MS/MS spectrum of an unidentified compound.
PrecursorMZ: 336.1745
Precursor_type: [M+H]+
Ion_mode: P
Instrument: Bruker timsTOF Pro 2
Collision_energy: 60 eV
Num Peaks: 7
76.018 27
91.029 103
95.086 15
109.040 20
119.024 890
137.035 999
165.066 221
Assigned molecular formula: C17H25N3O2S
What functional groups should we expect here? urea, thioether, pyridine
SMILES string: CCn1cc(NC(=O)N2CCSC3(CCCCC3)C2)ccc1=O
Compound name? N-(1-ethyl-6-oxo-1,6-dihydropyridin-3-yl)-1-thia-4-azaspiro[5.5]undecane-4-carboxamide
